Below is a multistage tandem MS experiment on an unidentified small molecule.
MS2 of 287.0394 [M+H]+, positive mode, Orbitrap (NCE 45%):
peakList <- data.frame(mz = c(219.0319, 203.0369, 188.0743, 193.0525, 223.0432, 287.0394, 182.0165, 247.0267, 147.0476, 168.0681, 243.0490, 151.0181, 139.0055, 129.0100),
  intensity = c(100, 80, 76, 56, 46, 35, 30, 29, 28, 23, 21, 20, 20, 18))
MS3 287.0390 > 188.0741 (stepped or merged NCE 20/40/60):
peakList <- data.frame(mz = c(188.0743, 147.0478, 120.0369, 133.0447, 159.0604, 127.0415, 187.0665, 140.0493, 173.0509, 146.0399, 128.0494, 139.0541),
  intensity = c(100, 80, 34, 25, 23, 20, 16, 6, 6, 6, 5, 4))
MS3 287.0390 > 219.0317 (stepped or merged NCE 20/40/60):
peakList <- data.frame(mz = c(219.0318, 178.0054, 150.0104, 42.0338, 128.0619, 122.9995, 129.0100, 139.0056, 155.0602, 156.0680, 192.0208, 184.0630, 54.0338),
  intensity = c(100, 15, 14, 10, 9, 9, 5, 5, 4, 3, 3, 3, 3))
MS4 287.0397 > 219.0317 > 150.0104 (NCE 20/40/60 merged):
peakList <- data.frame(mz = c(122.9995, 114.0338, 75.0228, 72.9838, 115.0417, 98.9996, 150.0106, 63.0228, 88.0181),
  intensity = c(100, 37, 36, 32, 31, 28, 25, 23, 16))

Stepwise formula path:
C12H10ClF2N2O2+ -(CHClFO2)-> C11H9FN2+
C12H10ClF2N2O2+ -(CH2F2O)-> C11H8ClN2O+
Candidate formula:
C12H9ClF2N2O2
Connectivity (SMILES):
Cc1nn(-c2cccc(Cl)c2)c(C(F)F)c1C(=O)O
